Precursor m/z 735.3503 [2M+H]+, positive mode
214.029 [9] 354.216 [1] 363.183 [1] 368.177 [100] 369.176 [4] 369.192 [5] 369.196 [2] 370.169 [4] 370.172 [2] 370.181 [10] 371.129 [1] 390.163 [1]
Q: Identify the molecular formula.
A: C21H25N3OS
Q: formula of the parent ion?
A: C42H51N6O2S2+
Q: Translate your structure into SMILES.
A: CCN1CCC2CCC(C1)N2C(=O)c1ccc(Sc2ccccn2)cc1
Q: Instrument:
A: Bruker timsTOF Pro 2
Q: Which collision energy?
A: 40 eV
Q: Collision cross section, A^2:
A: 282.3
